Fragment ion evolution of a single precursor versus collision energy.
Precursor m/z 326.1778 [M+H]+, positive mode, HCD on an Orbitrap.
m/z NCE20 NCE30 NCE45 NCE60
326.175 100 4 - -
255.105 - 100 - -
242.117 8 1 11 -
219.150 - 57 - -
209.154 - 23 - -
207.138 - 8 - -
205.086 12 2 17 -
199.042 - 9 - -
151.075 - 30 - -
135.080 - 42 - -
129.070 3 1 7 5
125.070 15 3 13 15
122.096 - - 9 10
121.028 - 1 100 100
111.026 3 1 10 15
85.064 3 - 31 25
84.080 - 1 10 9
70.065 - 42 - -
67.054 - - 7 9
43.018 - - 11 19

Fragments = 255.105 C13H19O3S+; 135.080 C9H11O+; 70.065 C4H8N+; 43.018 C2H3O+
Formula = C17H27NO3S
Smiles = CCCCOc1ccc(S(=O)(=O)N2CCCC2)cc1C(C)C
